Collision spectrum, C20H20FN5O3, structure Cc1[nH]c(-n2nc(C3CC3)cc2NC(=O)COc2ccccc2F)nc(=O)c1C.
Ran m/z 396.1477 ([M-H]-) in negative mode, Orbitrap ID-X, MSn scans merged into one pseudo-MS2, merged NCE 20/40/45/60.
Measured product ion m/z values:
strong (>30%): 244.1202 [C12H14N5O-] 111.0250 [C6H4FO-] 284.1150 [C14H14N5O2-] 138.0672 203.0936 [C10H11N4O-] 396.1478 [C20H19FN5O3-]
medium (5-30%): 41.0143 91.0189 [C6H3O-] 65.0032 148.0514 [C7H6N3O-] 132.0566 [C7H6N3-] 137.0595 178.0618 [C8H8N3O2-] 41.9984 [CNO-] 41.0031 [C2HO-] 161.0831 [C8H9N4-]
weak (<5%): 95.0615 [C5H7N2-] 150.0672 [C7H8N3O-] 134.0486 149.0468
